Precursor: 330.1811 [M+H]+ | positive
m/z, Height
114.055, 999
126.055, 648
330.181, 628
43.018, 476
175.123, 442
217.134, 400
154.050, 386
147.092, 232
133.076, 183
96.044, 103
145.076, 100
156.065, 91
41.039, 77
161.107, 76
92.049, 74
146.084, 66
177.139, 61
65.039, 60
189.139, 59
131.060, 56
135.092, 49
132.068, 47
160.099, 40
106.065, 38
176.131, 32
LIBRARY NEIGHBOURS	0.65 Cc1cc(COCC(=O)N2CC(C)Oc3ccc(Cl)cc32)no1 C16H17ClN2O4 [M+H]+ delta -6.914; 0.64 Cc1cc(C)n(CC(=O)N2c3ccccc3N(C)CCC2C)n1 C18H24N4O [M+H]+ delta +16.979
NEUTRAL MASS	329.1739
FORMULA	C18H23N3O3
PRECURSOR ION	C18H24N3O3+
RDBE	9
SMILES	c1(COCC(=O)N2c3ccccc3N(C)CCC2C)cc(C)on1
INSTRUMENT	Orbitrap ID-X, MSn scans merged into one pseudo-MS2
COLLISION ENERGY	stepped or merged NCE 20/30/40/60
